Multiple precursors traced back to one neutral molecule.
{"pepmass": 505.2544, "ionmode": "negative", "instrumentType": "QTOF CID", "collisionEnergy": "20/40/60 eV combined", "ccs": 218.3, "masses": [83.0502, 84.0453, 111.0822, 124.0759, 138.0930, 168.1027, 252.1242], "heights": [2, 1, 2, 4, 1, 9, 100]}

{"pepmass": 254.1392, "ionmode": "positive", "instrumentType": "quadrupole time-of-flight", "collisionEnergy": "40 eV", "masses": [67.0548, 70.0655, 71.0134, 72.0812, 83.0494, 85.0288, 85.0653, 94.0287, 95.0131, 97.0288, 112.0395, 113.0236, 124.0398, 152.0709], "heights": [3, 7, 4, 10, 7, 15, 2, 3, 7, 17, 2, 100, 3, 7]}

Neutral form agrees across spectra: 253.1308 from 505.2544 as [2M-H]-, 253.1319 from 254.1392 as [M+H]+.
Formula	C13H19NO4
Fragments	from the [2M-H]- precursor, 252.1242 C13H18NO4-; 168.1027 C9H14NO2-; 124.0759 C7H10NO-
Smiles	O=C(O)C1CC1C(=O)N(CC1CCOC1)C1CC1
Name	2-{cyclopropyl[(oxolan-3-yl)methyl]carbamoyl}cyclopropane-1-carboxylic acid
